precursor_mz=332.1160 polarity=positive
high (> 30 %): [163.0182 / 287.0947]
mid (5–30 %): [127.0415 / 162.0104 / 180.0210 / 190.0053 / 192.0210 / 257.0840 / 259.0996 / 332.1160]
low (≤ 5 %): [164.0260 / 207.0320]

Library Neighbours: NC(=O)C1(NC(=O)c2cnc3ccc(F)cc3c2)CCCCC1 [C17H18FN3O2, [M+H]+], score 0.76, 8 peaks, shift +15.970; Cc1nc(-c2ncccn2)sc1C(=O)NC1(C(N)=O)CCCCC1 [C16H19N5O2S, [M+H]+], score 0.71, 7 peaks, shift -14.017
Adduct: [M+H]+
Neutral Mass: 331.1088
Formula: C17H18ClN3O2
Fragments: 287.0947 C16H16ClN2O+, 257.0840 C15H14ClN2+, 190.0053 C10H5ClNO+, 162.0104 C9H5ClN+, 127.0415 C9H5N+
Name: N-(1-carbamoylcyclohexyl)-8-chloroquinoline-5-carboxamide
Smiles: NC(=O)C1(NC(=O)c2ccc(Cl)c3ncccc23)CCCCC1
Instrument: Orbitrap ID-X, MSn scans merged into one pseudo-MS2
Collision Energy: NCE 20/30/40/60 merged
